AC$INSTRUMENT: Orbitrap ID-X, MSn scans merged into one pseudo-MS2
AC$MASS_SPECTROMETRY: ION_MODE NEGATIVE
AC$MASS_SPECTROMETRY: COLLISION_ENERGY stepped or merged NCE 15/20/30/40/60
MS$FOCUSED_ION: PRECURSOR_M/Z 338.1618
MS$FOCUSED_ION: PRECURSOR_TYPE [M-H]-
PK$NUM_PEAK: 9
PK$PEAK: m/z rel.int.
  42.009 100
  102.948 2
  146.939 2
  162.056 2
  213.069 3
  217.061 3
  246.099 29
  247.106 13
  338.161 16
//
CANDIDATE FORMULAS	C18H21N5O2 (-1.3 ppm), C9H23FN9O2P (-1.6 ppm), C15H22FN5O3 (-4.7 ppm); 17 CHNOPSFCl formulas within 5 ppm
FORMULA	C18H21N5O2
FRAGMENTS	246.099 C11H12N5O2-, 217.061 C9H7N5O2-
GROUPS	benzene ring
SMILES	CCOc1cc(CNc2nnnn2C)ccc1OCc1ccccc1
